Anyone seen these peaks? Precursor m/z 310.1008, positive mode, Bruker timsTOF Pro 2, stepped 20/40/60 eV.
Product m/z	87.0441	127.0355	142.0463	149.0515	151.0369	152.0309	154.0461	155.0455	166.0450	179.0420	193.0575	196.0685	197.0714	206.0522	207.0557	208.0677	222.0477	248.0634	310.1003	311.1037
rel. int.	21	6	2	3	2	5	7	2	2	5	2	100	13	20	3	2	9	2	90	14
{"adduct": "[M+H]+", "neutral_mass": "309.0925", "formula": "C14H13F2N3O3", "groups": "amide, benzene ring, pyrazole, aryl fluoride", "smiles": "O=C(Nc1cc(-c2c(F)cccc2F)[nH]n1)C1COCCO1"}
